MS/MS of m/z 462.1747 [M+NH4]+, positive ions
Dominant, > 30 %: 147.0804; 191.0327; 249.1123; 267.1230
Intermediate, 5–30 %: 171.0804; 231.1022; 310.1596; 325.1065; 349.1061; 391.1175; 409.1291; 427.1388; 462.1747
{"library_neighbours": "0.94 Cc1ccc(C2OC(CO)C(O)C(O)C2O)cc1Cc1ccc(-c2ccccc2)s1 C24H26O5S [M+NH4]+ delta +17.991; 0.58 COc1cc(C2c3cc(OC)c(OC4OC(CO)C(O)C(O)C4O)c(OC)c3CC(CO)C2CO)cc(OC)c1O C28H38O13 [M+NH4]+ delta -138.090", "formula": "C24H25FO5S", "fragments": "427.1388 C24H24FO4S+; 409.1291 C24H22FO3S+; 349.1061 C22H18FOS+; 267.1230 C14H19O5+; 249.1123 C14H17O4+; 191.0327 C11H8FS+; 171.0804 C12H11O+; 147.0804 C10H11O+", "groups": "alcohol; benzene ring; thiophene; aryl fluoride", "smiles": "Cc1ccc(C2OC(CO)C(O)C(O)C2O)cc1Cc1ccc(-c2ccc(F)cc2)s1", "name": "Canagliflozin", "instrument": "Orbitrap ID-X", "collision_energy": "NCE 15%"}
